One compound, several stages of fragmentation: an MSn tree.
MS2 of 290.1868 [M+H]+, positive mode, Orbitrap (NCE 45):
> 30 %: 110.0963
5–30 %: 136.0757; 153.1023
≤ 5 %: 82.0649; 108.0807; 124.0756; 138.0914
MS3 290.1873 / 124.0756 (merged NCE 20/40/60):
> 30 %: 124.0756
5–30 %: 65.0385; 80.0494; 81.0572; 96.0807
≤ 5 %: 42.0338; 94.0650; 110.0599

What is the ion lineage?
C16H24N3O2+, minus C9H14N2O gives C7H10NO+
1. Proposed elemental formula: C16H23N3O2
2. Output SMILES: COc1cc(CCNC(=O)C23CCCC2NCC3)ccn1
3. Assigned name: rac-(3aR,6aS)-N-[2-(2-methoxypyridin-4-yl)ethyl]-octahydrocyclopenta[b]pyrrole-3a-carboxamide
